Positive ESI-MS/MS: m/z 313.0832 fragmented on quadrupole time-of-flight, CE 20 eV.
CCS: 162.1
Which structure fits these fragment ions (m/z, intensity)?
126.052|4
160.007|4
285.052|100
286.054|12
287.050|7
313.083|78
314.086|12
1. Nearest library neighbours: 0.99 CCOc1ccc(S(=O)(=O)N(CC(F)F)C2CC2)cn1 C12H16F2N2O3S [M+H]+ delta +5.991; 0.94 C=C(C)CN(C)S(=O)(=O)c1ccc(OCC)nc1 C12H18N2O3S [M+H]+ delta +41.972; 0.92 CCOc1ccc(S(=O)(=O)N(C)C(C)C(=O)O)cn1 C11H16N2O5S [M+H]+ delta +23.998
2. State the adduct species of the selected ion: [M+H]+
3. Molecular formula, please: C11H15F3N2O3S
4. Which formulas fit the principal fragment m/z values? 285.052 C9H12F3N2O3S+; 160.007 C5H6NO3S+; 126.052 C4H7F3N+
5. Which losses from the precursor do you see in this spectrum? C2H4 (ethylene) to 285.052
6. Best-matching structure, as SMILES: CCOc1ccc(S(=O)(=O)N(CC)CC(F)(F)F)cn1
